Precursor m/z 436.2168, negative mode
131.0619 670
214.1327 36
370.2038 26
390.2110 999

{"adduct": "[M+HCOO]-", "formula": "C20H27F2N5O", "neutral_losses": "CH2O2 (formic acid from the adduct) to 390.2110", "rdbe": "9", "name": "N-[1-(2,2-difluoroethyl)pyrrolidin-3-yl]-4-(2-methyl-1H-1,3-benzodiazol-1-yl)piperidine-1-carboxamide", "smiles": "Cc1nc2ccccc2n1C1CCN(C(=O)NC2CCN(CC(F)F)C2)CC1", "instrument": "Bruker timsTOF Pro 2", "collision_energy": "stepped 20/40/60 eV", "ccs": "208.1"}
